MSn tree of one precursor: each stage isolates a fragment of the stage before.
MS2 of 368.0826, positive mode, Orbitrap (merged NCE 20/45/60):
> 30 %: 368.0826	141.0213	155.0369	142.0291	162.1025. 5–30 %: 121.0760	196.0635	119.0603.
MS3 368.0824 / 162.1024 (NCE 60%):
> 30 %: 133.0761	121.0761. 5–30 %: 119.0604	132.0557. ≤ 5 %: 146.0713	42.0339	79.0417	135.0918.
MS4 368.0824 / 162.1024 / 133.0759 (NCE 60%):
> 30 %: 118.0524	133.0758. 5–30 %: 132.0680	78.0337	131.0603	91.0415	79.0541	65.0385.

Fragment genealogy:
C16H19ClN3O3S+, minus C7H7ClO3S gives C9H12N3+, minus CH3N gives C8H9N2+
Question: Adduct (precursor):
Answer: [M+H]+
Question: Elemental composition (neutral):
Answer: C16H18ClN3O3S
Question: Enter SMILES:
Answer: COc1ccc(S(=O)(=O)N2CCN(c3ccncc3Cl)CC2)cc1
